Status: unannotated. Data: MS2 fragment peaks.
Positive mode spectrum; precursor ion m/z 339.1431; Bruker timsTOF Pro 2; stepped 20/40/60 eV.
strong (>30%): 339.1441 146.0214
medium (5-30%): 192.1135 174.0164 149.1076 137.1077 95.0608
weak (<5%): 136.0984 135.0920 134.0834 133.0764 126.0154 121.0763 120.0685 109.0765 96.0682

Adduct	[M+H]+
Neutral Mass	338.1354
Formula	C16H17F3N4O
Rdbe	9
Smiles	Cn1ccnc1C1CCCN(C(=O)c2ncccc2C(F)(F)F)C1
